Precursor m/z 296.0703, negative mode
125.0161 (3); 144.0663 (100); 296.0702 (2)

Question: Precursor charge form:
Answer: [M-H]-
Question: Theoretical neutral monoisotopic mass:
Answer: 297.0768
Question: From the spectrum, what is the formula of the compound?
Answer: C14H16ClNO4
Question: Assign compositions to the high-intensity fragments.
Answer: 144.0663 C6H10NO3-
Question: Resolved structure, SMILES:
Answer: O=C(O)CC1COCCN1C(=O)Cc1ccc(Cl)cc1
Question: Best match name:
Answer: 2-{4-[2-(4-chlorophenyl)acetyl]morpholin-3-yl}acetic acid
Question: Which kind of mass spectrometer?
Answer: Bruker timsTOF Pro 2
Question: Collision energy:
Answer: 20 eV
